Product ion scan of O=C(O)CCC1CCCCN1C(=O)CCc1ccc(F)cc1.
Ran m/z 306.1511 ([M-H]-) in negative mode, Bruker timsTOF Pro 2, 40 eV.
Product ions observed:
156.1033	100	C8H14NO2-
139.0949	17
157.0755	15	C7H11NO3-
